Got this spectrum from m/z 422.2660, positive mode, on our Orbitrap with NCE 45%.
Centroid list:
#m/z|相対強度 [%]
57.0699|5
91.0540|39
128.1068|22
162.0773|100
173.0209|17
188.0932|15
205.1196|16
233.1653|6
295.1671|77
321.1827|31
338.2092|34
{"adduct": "[M+H]+", "neutral_mass": "421.2590", "formula": "C23H31N7O", "rdbe": "12", "groups": "amide, tertiary amine, aniline nitrogen, benzene ring, piperazine, pyrazole, pyrimidine", "smiles": "CC(C)CC(=O)NCCn1ncc2c(N3CCN(Cc4ccccc4)CC3)ncnc21"}
